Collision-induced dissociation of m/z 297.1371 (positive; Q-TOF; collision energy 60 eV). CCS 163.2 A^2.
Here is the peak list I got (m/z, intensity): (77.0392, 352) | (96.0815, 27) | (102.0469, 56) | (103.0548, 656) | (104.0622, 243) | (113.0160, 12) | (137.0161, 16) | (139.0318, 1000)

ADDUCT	[M+H]+
FORMULA	C15H21ClN2O2
SMILES	Cc1cccc(Cl)c1CN1CCCC(O)(CC(N)=O)C1
NAME	2-{1-[(2-chloro-6-methylphenyl)methyl]-3-hydroxypiperidin-3-yl}acetamide
